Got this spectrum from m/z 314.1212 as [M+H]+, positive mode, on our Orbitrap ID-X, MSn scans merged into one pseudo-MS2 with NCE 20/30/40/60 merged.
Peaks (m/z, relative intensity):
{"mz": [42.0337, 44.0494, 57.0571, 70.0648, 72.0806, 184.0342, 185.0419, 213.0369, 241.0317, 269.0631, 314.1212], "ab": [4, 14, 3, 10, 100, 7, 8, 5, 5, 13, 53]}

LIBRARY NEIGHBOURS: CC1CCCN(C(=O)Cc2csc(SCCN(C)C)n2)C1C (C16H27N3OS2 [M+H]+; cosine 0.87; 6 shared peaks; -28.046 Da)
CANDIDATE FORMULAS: C9H21FN5O2PS (+0.5 ppm), C12H18F3NO5 (+0.7 ppm), C18H19NO2S (+0.9 ppm), C10H15N7O5 (+1.5 ppm), C12H25Cl2N3S (-2.2 ppm); 18 CHNOPSFCl formulas within 5 ppm
FORMULA: C18H19NO2S
PRECURSOR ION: C18H20NO2S+
FRAGMENTS: 269.0631 C16H13O2S+; 72.0806 C4H10N+; 44.0494 C2H6N+
SMILES: CN(C)CCOc1ccc2c(c1)Sc1ccccc1CC2=O
NAME: 7-[2-(dimethylamino)ethoxy]dibenzo[b,f]thiepin-10(11H)-one
